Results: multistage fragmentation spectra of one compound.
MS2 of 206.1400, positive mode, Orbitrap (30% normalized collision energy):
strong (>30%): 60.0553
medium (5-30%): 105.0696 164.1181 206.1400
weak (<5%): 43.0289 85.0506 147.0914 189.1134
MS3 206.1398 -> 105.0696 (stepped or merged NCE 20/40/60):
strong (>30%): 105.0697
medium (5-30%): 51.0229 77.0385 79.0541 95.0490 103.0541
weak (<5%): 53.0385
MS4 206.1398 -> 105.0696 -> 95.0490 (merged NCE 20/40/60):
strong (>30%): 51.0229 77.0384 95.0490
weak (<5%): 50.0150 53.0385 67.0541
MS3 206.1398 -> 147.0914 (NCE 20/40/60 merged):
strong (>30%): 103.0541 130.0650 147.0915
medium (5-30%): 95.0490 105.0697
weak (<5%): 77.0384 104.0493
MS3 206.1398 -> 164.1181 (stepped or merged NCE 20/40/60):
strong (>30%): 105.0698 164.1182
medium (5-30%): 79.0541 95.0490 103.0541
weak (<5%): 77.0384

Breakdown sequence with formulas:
C10H16N5+ -(C2H7N5)-> C8H9+
C10H16N5+ -(CH5N3)-> C9H11N2+
C10H16N5+ -(CH2N2)-> C9H14N3+
1. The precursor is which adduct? [M+H]+
2. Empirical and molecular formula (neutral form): C10H15N5
3. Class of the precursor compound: Organic nitrogen compounds > Organonitrogen compounds > Guanidines
4. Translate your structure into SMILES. c1(CCN=C(N)N=C(N)N)ccccc1
5. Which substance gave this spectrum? Phenformin
